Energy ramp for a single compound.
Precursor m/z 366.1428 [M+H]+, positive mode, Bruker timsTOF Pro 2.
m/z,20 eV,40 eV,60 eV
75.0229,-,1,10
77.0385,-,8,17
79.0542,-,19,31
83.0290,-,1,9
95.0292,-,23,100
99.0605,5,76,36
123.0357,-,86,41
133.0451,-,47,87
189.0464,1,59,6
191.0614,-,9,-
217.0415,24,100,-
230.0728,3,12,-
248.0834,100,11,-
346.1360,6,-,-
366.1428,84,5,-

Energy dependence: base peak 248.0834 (C12H11FN3O2+) at low CE -> 95.0292 (C6H4F+) at high CE.
Q: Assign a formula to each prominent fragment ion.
248.0834 C12H11FN3O2+, 230.0728 C12H9FN3O+, 217.0415 C11H6FN2O2+, 189.0464 C10H6FN2O+, 99.0605 C6H8F+, 95.0292 C6H4F+, 79.0542 C6H7+, 77.0385 C6H5+
Which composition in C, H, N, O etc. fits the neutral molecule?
C18H18F3N3O2
Name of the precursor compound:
N-(4,4-difluorocyclohexyl)-1-(2-fluorophenyl)-N-methyl-6-oxo-1,6-dihydropyridazine-3-carboxamide
Tentative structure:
C1CC(N(C)C(=O)c2ccc(=O)n(-c3ccccc3F)n2)CCC1(F)F
